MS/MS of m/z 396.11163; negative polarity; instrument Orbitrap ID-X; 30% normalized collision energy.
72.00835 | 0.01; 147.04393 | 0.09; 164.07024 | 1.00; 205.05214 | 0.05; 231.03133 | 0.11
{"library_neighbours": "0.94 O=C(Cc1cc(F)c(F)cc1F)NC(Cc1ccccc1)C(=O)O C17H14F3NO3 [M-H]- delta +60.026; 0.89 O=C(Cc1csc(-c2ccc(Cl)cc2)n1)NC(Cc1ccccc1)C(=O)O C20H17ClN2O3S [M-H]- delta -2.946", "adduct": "[M-H]-", "neutral_mass": "397.1193", "formula": "C21H20ClN3O3", "fragments": "147.04393 C7H5N3O-", "groups": "carboxylic acid, amide, benzene ring, pyrazole, aryl chloride", "smiles": "Cc1[nH]nc(-c2ccc(Cl)cc2)c1CC(=O)NC(Cc1ccccc1)C(=O)O"}
